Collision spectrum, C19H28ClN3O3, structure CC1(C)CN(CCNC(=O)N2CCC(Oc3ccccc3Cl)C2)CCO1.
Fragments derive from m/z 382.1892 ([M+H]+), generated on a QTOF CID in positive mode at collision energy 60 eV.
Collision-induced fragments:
abundant: m/z 99.0561
less abundant: m/z 84.0811, 139.0877, 140.0950, 185.1295
low abundance: m/z 115.0994, 125.0160, 153.0111, 267.0901
CCS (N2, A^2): 186.5
